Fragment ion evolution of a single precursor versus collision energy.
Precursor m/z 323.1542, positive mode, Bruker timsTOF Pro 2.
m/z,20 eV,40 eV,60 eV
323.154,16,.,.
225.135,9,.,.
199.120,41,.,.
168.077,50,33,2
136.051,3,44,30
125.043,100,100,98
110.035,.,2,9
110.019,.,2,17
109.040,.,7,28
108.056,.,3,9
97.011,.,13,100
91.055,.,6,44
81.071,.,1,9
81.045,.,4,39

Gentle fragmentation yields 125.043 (C7H9S+) as the main ion, while stronger fragmentation makes 97.011 (C5H5S+) the main ion.
Q: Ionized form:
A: [M+H]+
Q: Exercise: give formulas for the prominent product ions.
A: 199.120 C8H15N4O2+; 168.077 C7H10N3O2+; 136.051 C6H6N3O+; 125.043 C7H9S+; 110.019 C6H6S+; 109.040 C5H5N2O+; 97.011 C5H5S+; 81.045 C4H5N2+
Q: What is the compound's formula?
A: C15H22N4O2S
Q: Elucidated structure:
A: COCCn1cc(NC(=O)N(C)C(C)c2ccc(C)s2)cn1
